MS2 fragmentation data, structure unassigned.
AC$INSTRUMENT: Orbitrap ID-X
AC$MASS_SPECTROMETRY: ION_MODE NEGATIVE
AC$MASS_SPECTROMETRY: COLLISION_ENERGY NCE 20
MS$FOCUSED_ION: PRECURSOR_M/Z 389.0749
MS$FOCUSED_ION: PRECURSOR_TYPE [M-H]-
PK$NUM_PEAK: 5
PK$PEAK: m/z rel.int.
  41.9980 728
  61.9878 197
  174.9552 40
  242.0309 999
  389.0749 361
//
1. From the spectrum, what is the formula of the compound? C17H18N4O3S2
2. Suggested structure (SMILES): O=S(=O)(NC1(c2nc(-c3cccnc3)no2)CCCCC1)c1cccs1
